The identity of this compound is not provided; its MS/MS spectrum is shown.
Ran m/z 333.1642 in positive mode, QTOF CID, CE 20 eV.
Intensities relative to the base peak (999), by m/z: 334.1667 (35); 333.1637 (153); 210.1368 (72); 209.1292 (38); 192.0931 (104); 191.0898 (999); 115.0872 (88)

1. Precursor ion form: [M+H]+
2. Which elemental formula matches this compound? C18H24N2O2S
3. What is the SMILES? Cc1ccc(SC2(C(=O)NC3CCC(=O)NC3)CCCC2)cc1
